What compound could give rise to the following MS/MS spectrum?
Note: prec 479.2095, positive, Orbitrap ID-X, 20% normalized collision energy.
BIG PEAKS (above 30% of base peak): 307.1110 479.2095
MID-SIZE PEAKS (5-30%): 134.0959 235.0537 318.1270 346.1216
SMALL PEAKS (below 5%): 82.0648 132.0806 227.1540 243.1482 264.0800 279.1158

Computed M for [M+H]+: 479.2095 - 1.0073 = 478.2022
Of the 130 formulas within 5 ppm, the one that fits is C26H30N4O3S (-3.4 ppm, RDBE 14).
Sub-formulas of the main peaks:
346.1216 C17H20N3O3S+, loss of C9H11N
318.1270 C16H20N3O2S+, loss of C10H11NO
307.1110 C15H19N2O3S+, loss of C11H12N2
235.0537 C11H11N2O2S+, loss of C15H20N2O
134.0959 C9H12N+, loss of C17H19N3O3S
Likely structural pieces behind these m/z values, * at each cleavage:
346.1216 *C(=O)C1CCN(S(=O)(=O)c2c(C)nn(-c3ccccc3)c2C)CC1
318.1270 *C1CCN(S(=O)(=O)c2c(C)nn(-c3ccccc3)c2C)CC1
307.1110 *S(=O)(=O)N1CCC(C(=O)N2CCc3ccccc3C2)CC1
235.0537 *S(=O)(=O)c1c(C)nn(-c2ccccc2)c1C
The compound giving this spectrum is 2-{1-[(3,5-DIMETHYL-1-PHENYL-1H-PYRAZOL-4-YL)SULFONYL]PIPERIDINE-4-CARBONYL}-1,2,3,4-TETRAHYDROISOQUINOLINE, C26H30N4O3S, SMILES Cc1nn(-c2ccccc2)c(C)c1S(=O)(=O)N1CCC(C(=O)N2CCc3ccccc3C2)CC1.
